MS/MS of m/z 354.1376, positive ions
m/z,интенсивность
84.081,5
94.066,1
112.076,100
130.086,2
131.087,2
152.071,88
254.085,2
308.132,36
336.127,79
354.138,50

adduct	[M+H]+
candidate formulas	C17H23NO5S (+1.8 ppm), C12H24ClF4N3S (-3.5 ppm), C13H23NO10 (-5.3 ppm), C13H14F3N9 (-6.0 ppm), C13H19N7O3S (+9.4 ppm); 67 CHNOPSFCl formulas within 10 ppm
formula	C17H23NO5S
fragments	336.127 C17H22NO4S+; 308.132 C16H22NO3S+; 152.071 C8H10NO2+; 112.076 C6H10NO+; 84.081 C5H10N+
groups	carboxylic acid, amide, sulfone, benzene ring, piperidine
smiles	O=C(O)C1CCCN(C(=O)CS(=O)(=O)CCCc2ccccc2)C1
instrument	Bruker timsTOF Pro 2
collision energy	20 eV
ccs	254.8
